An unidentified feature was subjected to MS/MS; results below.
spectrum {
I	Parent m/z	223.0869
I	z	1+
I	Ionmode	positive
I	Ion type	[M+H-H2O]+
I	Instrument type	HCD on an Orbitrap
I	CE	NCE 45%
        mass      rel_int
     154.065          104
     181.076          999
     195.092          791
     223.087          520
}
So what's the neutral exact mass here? 240.0899. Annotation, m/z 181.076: C12H9N2+. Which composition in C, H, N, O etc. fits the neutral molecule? C14H12N2O2. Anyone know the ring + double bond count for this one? 10. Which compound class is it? Alkaloids and derivatives > Harmala alkaloids. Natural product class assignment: Alkaloids; Tryptophan alkaloids; Carboline alkaloids. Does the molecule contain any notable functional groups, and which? carboxylic acid, benzene ring, pyridine, indole. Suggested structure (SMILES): O=C(O)CCc1nccc2c1[nH]c1ccccc12. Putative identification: 3-(9H-pyrido(3,4-b)indol-1-yl)propanoic acid.
